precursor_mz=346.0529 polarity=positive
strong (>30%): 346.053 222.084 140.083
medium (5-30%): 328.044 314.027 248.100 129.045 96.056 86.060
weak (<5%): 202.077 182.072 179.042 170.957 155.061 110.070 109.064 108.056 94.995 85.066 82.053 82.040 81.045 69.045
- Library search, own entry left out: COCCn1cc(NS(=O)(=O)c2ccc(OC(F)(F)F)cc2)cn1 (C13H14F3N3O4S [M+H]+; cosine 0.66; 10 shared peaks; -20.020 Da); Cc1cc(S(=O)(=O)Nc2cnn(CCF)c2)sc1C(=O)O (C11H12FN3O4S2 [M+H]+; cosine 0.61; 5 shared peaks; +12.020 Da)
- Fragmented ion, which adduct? [M+H]+
- So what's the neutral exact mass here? 345.0453
- Molecular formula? C12H15N3O5S2
- What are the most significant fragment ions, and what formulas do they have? 328.044 C12H14N3O4S2+; 314.027 C11H12N3O4S2+; 140.083 C6H10N3O+; 108.056 C5H6N3+; 96.056 C4H6N3+
- Please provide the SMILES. COCCn1cc(NS(=O)(=O)c2cc(C)c(C(=O)O)s2)cn1
- MS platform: Bruker timsTOF Pro 2
- Which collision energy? stepped 20/40/60 eV
- Collision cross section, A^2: 180.3
